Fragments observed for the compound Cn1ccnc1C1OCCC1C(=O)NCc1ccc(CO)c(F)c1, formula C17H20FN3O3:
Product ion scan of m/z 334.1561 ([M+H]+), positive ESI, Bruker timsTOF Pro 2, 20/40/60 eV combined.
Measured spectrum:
#mz|intensity|Ion
107.061|10|
109.044|9|C7H6F+
111.059|12|C7H8F+
120.069|5|
121.077|6|
122.085|12|
123.093|15|
133.077|6|
135.093|16|
153.103|52|
179.082|38|
334.158|100|C17H21FN3O3+
